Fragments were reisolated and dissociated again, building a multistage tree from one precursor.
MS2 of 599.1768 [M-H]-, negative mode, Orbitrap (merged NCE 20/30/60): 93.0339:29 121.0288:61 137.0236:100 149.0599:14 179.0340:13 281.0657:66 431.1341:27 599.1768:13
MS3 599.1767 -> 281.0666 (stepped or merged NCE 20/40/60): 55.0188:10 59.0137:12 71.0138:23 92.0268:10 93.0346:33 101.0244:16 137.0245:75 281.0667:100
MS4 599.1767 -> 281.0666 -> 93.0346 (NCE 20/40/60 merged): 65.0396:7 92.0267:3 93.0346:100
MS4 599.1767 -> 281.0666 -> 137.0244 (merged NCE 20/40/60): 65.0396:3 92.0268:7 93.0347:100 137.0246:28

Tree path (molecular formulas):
C30H31O13- -(C17H18O6)-> C13H13O7- -(C7H8O6)-> C6H5O-
C30H31O13- -(C17H18O6)-> C13H13O7- -(C6H8O4)-> C7H5O3-
Which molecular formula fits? C30H32O13
Superclass/class: Prenol lipids
From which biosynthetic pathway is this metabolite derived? Terpenoids > Monoterpenoids
Top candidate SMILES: c1(O)ccc(C(=O)OCC2OC(OC34CC5C6(O)CC3(C)OC(O6)C54COC(=O)c3ccccc3)C(O)C(O)C2O)cc1
Any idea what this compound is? mudanpioside C
